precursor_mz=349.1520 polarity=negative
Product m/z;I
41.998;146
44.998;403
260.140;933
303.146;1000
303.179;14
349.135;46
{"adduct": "[M+HCOO]-", "neutral_mass": "304.1535", "candidate_formulas": "C15H20N4O3 (+0.8 ppm), C13H22F2N4S (+1.6 ppm), C15H28O2S2 (+2.4 ppm), C10H21ClN8O (+3.7 ppm), C13H25N2O4P (-4.6 ppm); 11 CHNOPSFCl formulas within 5 ppm", "formula": "C15H20N4O3", "smiles": "Cc1ccc(N2CCC(NC(=O)C(C)NC(N)=O)C2=O)cc1", "instrument": "Orbitrap ID-X", "collision_energy": "15% (normalized)"}
